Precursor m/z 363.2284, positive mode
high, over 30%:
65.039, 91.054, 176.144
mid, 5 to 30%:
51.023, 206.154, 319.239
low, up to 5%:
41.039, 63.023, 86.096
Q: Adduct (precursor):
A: [M+H]+
Q: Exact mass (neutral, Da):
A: 362.2206
Q: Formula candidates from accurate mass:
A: C20H30N2O4 (+1.6 ppm), C17H31FN2O5 (-1.6 ppm), C10H28F2N8O4 (+2.7 ppm); 14 CHNOPSFCl formulas within 5 ppm
Q: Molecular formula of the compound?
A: C20H30N2O4
Q: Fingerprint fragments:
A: 91.054 = benzyl/tropylium; 86.096 = leucine/isoleucine immonium
Q: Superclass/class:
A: Benzenoids > Benzene and substituted derivatives
Q: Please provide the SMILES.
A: CCCCC(C=O)NC(=O)C(CC(C)C)NC(=O)OCc1ccccc1
Q: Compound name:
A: calpeptin
Q: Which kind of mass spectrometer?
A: Orbitrap ID-X, MSn scans merged into one pseudo-MS2
Q: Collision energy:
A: NCE 15/20/40/60 merged
